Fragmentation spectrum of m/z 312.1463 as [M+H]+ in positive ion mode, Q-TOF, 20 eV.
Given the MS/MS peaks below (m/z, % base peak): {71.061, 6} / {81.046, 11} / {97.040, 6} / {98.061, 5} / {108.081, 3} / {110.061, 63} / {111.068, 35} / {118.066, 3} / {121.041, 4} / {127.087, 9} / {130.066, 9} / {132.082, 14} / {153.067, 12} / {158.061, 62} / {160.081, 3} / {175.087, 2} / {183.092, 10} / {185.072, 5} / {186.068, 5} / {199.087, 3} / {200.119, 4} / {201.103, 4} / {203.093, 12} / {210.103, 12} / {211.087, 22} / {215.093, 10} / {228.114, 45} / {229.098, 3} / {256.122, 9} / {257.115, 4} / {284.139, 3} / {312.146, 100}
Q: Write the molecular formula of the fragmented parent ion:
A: C16H18N5O2+
Q: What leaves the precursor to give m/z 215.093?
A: C5H7NO
Q: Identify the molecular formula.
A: C16H17N5O2
Q: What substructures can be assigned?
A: amide; benzene ring
Q: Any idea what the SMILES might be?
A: CCc1ncc(CNC(=O)c2cn(-c3ccccc3C)nn2)o1
Q: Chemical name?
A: N-[(2-ethyl-1,3-oxazol-5-yl)methyl]-1-(2-methylphenyl)-1H-1,2,3-triazole-4-carboxamide
